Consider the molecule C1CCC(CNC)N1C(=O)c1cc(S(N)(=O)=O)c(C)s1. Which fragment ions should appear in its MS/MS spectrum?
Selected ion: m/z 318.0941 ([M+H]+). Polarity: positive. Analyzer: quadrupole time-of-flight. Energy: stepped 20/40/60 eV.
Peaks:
MAJOR, over 30%:
203.980 [C6H6NO3S2+]; 287.053 [C11H15N2O3S2+]
MODERATE, 5 to 30%:
94.996 [C5H3S+]; 186.953 [C6H3O3S2+]; 318.094 [C12H20N3O3S2+]
MINOR, up to 5%:
157.950; 158.958 [C5H3O2S2+]; 222.059
Collision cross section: 178.3
